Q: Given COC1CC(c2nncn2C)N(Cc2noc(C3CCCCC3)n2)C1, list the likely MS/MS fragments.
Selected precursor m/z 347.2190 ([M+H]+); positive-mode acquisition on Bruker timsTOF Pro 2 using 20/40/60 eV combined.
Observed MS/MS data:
264.1723(100) | 122.0723(27) | 80.0509(5) | 95.0616(4) | 347.2203(4) | 232.1452(2)
83.0866(2)
